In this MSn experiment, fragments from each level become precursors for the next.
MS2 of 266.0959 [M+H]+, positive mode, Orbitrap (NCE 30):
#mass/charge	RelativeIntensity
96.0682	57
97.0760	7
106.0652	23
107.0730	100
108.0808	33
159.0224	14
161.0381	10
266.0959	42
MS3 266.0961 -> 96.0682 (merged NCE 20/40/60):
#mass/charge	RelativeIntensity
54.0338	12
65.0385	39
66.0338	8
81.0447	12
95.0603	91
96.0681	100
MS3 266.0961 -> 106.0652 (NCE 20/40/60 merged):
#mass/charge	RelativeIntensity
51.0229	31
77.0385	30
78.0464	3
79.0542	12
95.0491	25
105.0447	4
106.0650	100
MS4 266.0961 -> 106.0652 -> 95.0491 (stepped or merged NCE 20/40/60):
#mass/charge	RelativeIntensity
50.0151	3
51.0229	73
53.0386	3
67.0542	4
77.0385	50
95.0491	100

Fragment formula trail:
C12H16N3O2S+ -(C7H8NO2S)-> C5H8N2+
C12H16N3O2S+ -(C5H8N2O2S)-> C7H8N+
Based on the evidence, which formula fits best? C12H15N3O2S
Candidate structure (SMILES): Cc1n[nH]c(C)c1S(=O)(=O)N(C)c1ccccc1
